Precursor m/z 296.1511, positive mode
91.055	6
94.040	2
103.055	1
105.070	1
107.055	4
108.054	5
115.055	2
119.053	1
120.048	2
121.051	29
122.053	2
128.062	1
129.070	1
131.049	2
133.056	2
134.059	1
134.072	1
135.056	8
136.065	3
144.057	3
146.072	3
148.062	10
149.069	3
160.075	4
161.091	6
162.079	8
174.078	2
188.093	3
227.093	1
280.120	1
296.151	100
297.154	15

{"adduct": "[M+H]+", "formula": "C16H17N5O", "fragments": "162.079 C7H8N5+; 148.062 C6H6N5+; 121.051 C5H5N4+", "diagnostic_ions": "91.055 = benzyl/tropylium", "smiles": "COc1ccccc1C1CCCN1c1ccc2nncn2n1", "instrument": "Bruker timsTOF Pro 2", "collision_energy": "20/40/60 eV combined", "ccs": "171.0"}
